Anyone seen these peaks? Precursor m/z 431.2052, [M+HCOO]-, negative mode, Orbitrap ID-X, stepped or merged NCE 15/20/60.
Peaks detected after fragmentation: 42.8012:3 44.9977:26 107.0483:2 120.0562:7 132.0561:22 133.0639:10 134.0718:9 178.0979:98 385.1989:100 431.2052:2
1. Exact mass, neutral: 386.2066
2. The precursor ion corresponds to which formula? C20H27N6O5-
3. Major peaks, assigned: 385.1989 C19H25N6O3-; 178.0979 C9H12N3O-; 134.0718 C7H8N3-; 133.0639 C7H7N3-; 132.0561 C7H6N3-; 120.0562 C6H6N3-
4. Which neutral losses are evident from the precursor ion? CH2O2 (formic acid from the adduct) to 385.1989
5. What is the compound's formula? C19H26N6O3
6. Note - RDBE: 10
7. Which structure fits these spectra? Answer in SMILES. Cn1cc(C2OCCCC2NC(=O)Nc2ccc(N3CCOCC3)nc2)cn1
